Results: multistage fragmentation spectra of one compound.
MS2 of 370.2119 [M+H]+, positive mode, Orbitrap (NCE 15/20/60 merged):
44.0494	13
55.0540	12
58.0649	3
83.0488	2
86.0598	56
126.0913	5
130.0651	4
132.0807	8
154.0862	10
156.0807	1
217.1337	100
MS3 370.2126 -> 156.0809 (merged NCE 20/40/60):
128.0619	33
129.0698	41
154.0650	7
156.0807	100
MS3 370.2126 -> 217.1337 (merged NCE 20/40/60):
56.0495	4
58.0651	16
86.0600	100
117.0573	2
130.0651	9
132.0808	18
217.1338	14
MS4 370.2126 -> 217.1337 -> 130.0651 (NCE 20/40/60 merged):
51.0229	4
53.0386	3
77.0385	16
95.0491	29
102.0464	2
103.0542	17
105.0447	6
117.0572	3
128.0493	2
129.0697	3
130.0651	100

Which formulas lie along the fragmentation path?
C21H28N3O3+ -(C10H18N2O3)-> C11H10N+
C21H28N3O3+ -(C8H11NO2)-> C13H17N2O+ -(C4H9NO)-> C9H8N+
formula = C21H27N3O3
smiles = CC(NC(=O)C1CCC1)C(=O)N1CCOCC1Cc1c[nH]c2ccccc12
